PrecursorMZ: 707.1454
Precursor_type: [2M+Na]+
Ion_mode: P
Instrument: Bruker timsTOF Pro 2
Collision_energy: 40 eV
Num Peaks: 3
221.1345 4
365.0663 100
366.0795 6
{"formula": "C16H14N4O3S"}
